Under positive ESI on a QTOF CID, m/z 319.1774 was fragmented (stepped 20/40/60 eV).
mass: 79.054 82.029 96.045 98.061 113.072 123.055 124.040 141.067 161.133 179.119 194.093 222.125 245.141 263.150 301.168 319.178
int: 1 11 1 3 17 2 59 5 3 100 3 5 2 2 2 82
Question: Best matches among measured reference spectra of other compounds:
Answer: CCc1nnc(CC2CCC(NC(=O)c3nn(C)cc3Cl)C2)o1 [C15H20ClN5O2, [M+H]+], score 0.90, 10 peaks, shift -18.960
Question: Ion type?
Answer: [M+H]+
Question: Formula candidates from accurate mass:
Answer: C8H24ClFN8O2 (+2.0 ppm), C16H22N4O3 (+2.9 ppm), C13H26ClF3N2O (+4.9 ppm), C15H26O7 (+7.1 ppm), C21H22N2O (-9.7 ppm); 24 CHNOPSFCl formulas within 10 ppm
Question: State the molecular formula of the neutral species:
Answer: C16H22N4O3
Question: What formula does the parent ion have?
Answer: C16H23N4O3+
Question: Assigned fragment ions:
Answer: 222.125 C11H16N3O2+, 179.119 C10H15N2O+, 124.040 C6H6NO2+, 113.072 C5H9N2O+, 82.029 C4H4NO+
Question: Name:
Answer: N-[(1S,3R)-3-[(5-ethyl-1,3,4-oxadiazol-2-yl)methyl]cyclopentyl]-2,5-dimethyl-1,3-oxazole-4-carboxamide
Question: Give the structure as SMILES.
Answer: C1CC(Cc2nnc(CC)o2)CC1NC(=O)c1nc(C)oc1C
